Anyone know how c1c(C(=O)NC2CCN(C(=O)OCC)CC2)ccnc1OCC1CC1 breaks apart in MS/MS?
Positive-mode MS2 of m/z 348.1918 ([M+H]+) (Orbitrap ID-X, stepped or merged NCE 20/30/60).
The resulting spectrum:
248.1031:999[C12H14N3O3+] 294.1450:692[C14H20N3O4+] 122.0235:538[C6H4NO2+] 266.1136:482[C12H16N3O4+] 348.1912:444[C18H26N3O4+] 55.0542:362[C4H7+] 84.0806:344[C5H10N+] 139.0501:330[C6H7N2O2+] 302.1502:202[C16H20N3O3+] 67.0541:138[C5H7+] 56.0494:95[C3H6N+] 128.0705:95[C6H10NO2+] 94.0286:77[C5H4NO+] 156.1019:75[C8H14NO2+] 205.0974:58[C11H13N2O2+] 176.0706:56[C10H10NO2+] 177.0660:55[C9H9N2O2+] 111.0551:38[C5H7N2O+] 206.1289:35[C11H16N3O+] 193.0972:29[C10H13N2O2+]
